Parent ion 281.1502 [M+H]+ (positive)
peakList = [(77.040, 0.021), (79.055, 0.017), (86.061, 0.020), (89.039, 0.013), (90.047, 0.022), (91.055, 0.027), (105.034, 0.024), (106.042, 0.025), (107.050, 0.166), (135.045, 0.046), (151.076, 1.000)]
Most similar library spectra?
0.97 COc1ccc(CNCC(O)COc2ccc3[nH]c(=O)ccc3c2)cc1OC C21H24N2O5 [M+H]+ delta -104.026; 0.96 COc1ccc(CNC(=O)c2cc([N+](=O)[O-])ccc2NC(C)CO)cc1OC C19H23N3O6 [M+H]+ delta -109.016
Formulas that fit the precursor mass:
C14H26ClFS (+0.5 ppm), C14H20N2O4 (+2.2 ppm), C9H21ClN6O2 (+5.3 ppm), C12H17FN6O (-6.7 ppm), C11H24N2O4S (-9.8 ppm); 19 CHNOPSFCl formulas within 10 ppm
Composition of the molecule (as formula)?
C14H20N2O4
Is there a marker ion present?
107.050 = hydroxybenzyl; 91.055 = benzyl/tropylium; 77.040 = phenyl
Q: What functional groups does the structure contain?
amide; alcohol; methoxy; secondary amine; benzene ring; pyrrolidine
Output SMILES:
COc1ccc(CNC(=O)C2CC(O)CN2)cc1OC
Which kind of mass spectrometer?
Bruker timsTOF Pro 2
Which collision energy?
stepped 20/40/60 eV
Collision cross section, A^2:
170.8
